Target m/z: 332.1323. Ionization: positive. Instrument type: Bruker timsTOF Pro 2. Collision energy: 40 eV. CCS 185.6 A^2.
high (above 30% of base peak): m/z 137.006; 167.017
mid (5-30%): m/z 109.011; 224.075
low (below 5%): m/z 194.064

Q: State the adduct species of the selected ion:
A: [M+H]+
Q: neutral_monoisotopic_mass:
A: 331.1242
Q: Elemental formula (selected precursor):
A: C18H22NO3S+
Q: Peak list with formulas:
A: 224.075 C11H14NO2S+; 167.017 C8H7O2S+; 137.006 C7H5OS+; 109.011 C6H5S+
Q: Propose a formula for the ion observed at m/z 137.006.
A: C7H5OS+
Q: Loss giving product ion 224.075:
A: C7H8O
Q: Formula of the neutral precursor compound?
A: C18H21NO3S
Q: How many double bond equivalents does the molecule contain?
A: 9
Q: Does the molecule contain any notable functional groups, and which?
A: amide, benzene ring, thiophene
Q: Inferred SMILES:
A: c1(OC(C)CNC(=O)c2cc3c(s2)CCOC3)cccc(C)c1
